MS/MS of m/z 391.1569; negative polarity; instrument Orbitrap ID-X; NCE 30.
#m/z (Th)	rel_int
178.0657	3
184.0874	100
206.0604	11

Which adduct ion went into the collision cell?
[M-H]-
Which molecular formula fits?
C25H20N4O
Fragment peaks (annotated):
206.0604 C14H8NO-, 184.0874 C11H10N3-
Which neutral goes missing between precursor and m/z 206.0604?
C11H11N3
Which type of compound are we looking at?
Benzenoids / Fluorenes
Annotation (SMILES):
Cc1ncc(NC(=O)NC2c3ccccc3-c3ccccc32)c(-c2ccccc2)n1
Any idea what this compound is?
TrkA-IN-1
